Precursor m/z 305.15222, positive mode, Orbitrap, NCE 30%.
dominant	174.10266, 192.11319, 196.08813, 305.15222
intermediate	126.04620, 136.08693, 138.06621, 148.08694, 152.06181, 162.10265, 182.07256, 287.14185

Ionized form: [M+H]+
Possible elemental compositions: C14H17FN6O (+0.5 ppm), C10H22F2N2O6 (+1.2 ppm), C15H25ClO4 (+2.7 ppm), C11H18F2N6O2 (-3.2 ppm), C9H17F5N6 (+4.8 ppm); 16 CHNOPSFCl formulas within 5 ppm
What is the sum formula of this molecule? C14H17FN6O
Compute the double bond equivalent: 9
What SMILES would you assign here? Fc1cnc(NCC2CCC(c3nc(C4CC4)n[nH]3)O2)nc1
